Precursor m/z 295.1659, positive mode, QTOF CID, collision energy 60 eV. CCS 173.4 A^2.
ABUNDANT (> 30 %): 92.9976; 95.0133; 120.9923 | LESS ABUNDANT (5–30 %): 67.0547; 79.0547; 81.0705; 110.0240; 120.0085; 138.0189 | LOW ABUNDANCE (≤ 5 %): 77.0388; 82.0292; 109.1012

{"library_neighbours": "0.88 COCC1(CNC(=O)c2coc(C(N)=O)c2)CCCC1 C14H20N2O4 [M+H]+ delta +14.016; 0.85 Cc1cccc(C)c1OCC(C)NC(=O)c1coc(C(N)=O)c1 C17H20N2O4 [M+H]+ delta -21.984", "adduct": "[M+H]+", "neutral_mass": "294.1580", "formula": "C15H22N2O4", "fragments": "120.9923 C6HO3+; 95.0133 C5H3O2+; 92.9976 C5HO2+", "smiles": "N(CC1(COC)CCCCC1)C(=O)c1cc(C(N)=O)co1", "name": "N2-{[1-(methoxymethyl)cyclohexyl]methyl}furan-2,4-dicarboxamide"}
